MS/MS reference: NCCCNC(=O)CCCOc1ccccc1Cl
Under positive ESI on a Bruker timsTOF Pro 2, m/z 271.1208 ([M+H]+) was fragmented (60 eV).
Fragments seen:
74.016,"7" "C6H2+"
75.024,"13" "C6H3+"
77.039,"24" "C6H5+"
91.055,"18" "C7H7+"
94.042,"7"
98.061,"12" "C5H8NO+"
99.000,"18" "C5H4Cl+"
99.069,"100" "C5H9NO+"
111.000,"76" "C6H4Cl+"
113.016,"15" "C6H6Cl+"
115.055,"14" "C9H7+"
116.063,"7" "C9H8+"
129.011,"16" "C6H6ClO+"
133.066,"6" "C9H9O+"
141.011,"64" "C7H6ClO+"
155.028,"8" "C8H8ClO+"
